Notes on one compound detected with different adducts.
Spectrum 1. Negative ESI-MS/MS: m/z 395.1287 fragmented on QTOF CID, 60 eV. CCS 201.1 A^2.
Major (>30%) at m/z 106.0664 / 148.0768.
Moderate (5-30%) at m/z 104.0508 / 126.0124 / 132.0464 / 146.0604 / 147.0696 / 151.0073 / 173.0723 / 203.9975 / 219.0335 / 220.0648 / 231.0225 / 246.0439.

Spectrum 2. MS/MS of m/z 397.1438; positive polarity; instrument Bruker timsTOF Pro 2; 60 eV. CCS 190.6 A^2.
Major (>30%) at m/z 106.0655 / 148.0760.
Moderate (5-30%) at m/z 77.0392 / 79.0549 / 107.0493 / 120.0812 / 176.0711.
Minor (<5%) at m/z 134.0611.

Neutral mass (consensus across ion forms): 396.1360 from 395.1287 as [M-H]-, 396.1365 from 397.1438 as [M+H]+
Formula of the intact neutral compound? C21H21ClN4O2
Which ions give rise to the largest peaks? from the [M+H]+ precursor, 176.0711 C10H10NO2+, 148.0760 C9H10NO+, 106.0655 C7H8N+, 79.0549 C6H7+, 77.0392 C6H5+
What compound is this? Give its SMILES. CC(=O)Nc1ccc(C)c(C(=O)Nc2c(C)c(C)nn2-c2ccc(Cl)cc2)c1
